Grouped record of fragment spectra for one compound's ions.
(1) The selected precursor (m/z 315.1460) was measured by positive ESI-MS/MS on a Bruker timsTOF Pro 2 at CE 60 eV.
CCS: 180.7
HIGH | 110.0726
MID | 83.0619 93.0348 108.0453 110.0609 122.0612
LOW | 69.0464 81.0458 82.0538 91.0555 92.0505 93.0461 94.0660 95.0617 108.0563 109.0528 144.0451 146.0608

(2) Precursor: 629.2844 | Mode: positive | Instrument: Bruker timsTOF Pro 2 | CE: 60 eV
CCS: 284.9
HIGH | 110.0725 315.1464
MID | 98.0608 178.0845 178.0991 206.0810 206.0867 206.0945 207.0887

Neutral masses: 314.1387 from 315.1460 as [M+H]+, 314.1386 from 629.2844 as [2M+H]+.
formula	C16H18N4O3
fragments	from the [M+H]+ precursor, 122.0612 C7H8NO+, 110.0726 C5H8N3+, 110.0609 C6H8NO+, 93.0348 C6H5O+, 83.0619 C4H7N2+
smiles	Cn1cc(N2CC(C(=O)Nc3cccc(O)c3)CCC2=O)cn1
